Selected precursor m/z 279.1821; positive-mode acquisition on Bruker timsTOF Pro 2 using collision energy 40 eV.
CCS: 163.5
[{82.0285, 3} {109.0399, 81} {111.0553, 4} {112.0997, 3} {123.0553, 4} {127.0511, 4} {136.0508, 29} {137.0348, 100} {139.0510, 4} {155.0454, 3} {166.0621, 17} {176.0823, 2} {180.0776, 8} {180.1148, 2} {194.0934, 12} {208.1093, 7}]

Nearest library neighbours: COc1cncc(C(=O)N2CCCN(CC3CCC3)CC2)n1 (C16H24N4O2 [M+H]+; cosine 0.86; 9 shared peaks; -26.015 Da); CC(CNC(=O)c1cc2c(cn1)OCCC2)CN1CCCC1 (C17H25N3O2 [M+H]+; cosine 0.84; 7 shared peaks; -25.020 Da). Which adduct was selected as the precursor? [M+H]+. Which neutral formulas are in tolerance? C14H22N4O2 (+2.0 ppm), C14H30OS2 (+3.7 ppm), C13H27ClN2O2 (-4.6 ppm), C9H23ClN8 (+5.0 ppm); 7 CHNOPSFCl formulas within 10 ppm. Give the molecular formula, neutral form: C14H22N4O2. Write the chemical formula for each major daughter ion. 208.1093 C10H14N3O2+, 194.0934 C9H12N3O2+, 180.0776 C8H10N3O2+, 166.0621 C7H8N3O2+, 137.0348 C6H5N2O2+, 136.0508 C6H6N3O+, 111.0553 C5H7N2O+, 109.0399 C5H5N2O+. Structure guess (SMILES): CCC1CN(C)CCCN1C(=O)c1ncc(OC)cn1.
